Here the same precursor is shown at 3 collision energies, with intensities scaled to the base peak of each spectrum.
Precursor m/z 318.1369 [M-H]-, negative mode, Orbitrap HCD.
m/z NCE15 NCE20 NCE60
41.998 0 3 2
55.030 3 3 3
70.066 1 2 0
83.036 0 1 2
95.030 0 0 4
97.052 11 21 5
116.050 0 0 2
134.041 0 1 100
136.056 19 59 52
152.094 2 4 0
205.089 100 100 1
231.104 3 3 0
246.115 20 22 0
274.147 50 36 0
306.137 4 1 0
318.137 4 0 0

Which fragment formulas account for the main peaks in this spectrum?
274.147 C14H17FN5-, 246.115 C12H13FN5-, 136.056 C8H7FN-, 134.041 C8H5FN-, 97.052 C3H5N4-
Deduce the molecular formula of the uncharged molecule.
C15H18FN5O2
Structure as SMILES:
Cn1cnnc1N1CCN(C(C(=O)O)c2ccc(F)cc2)CC1
